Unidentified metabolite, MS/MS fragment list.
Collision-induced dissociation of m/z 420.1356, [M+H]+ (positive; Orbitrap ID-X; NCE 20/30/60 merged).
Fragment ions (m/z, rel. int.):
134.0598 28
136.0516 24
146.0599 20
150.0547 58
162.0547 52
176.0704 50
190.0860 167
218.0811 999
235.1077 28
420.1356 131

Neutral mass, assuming [M+H]+: 420.1356 - 1.0073 = 419.1283 Da.
My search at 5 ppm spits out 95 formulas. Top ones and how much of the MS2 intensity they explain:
C14H20F2N7O4P +0.2 ppm, 100%
C23H18FN3O4 +0.5 ppm, 100%
C14H21N5O10 -1.2 ppm, 100%
C13H16F3N9O4 +1.4 ppm, 100%
C20H19F2N3O5 -2.3 ppm, 100%
Equal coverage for C20H19F2N3O5 and C14H21N5O10 in the MS/MS; the formula we report is C20H19F2N3O5 (-2.3 ppm, RDBE 12).
Formulas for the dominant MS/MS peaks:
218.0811 C12H12NO3+, loss of C8H8F2N2O2
190.0860 C11H12NO2+, loss of C9H8F2N2O3
176.0704 C10H10NO2+, loss of C10H10F2N2O3
162.0547 C9H8NO2+, loss of C11H12F2N2O3
150.0547 C8H8NO2+, loss of C12H12F2N2O3
The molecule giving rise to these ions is O=C(Nc1ccc(OC(F)F)cc1)NC1CC(=O)N(c2ccc3c(c2)OCCO3)C1 (C20H19F2N3O5).
